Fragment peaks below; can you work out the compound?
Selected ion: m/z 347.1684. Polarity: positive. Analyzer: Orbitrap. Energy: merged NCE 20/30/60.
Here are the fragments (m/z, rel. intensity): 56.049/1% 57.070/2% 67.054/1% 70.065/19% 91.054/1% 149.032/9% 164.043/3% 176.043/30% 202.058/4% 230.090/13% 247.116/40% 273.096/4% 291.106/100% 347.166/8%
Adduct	[M+H]+
Formula	C15H21F3N4O2
Smiles	CC(C)(C)OC(=O)NC1CCN(c2cc(C(F)(F)F)ncn2)CC1
